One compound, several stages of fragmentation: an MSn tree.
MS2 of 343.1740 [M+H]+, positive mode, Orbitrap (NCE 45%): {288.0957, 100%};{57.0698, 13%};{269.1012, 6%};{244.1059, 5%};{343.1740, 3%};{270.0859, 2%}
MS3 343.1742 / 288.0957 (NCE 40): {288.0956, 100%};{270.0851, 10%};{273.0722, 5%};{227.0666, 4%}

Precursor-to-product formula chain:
C16H22F3N4O+, minus CH10FN gives C15H12F2N3O+
Question: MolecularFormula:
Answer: C16H21F3N4O
Question: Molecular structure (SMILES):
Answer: CC(C)CNC(=O)c1cc2nc(C(C)(C)C)cc(C(F)(F)F)n2n1
